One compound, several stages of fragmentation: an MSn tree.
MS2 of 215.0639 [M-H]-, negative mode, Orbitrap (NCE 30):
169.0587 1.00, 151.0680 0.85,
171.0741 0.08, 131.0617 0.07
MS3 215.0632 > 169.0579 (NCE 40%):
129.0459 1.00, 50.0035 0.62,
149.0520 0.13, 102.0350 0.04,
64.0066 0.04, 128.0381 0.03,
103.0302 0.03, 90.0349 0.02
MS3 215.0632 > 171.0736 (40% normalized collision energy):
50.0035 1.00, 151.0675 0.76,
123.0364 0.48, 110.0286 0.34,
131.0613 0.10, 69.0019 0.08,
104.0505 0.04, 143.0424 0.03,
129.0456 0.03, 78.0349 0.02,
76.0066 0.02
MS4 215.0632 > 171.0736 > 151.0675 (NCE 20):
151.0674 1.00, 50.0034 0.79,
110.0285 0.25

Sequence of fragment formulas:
C9H9F2N2O2- -(CH2O2)-> C8H7F2N2-
C9H9F2N2O2- -(CO2)-> C8H9F2N2- -(FH)-> C8H8FN2-
Q: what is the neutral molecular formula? C9H10F2N2O2
Tentative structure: O=C(O)c1c(C(F)F)nc2n1CCCC2
